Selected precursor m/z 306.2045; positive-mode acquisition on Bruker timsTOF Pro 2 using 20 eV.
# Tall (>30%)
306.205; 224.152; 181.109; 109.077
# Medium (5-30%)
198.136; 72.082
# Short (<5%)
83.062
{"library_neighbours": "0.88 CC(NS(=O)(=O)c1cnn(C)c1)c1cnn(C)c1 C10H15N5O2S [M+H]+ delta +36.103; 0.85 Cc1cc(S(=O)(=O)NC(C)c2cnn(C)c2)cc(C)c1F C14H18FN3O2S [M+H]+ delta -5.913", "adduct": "[M+H]+", "formula": "C14H23N7O", "smiles": "CC(NC(=O)Nc1cnn(CCN(C)C)c1)c1cnn(C)c1"}
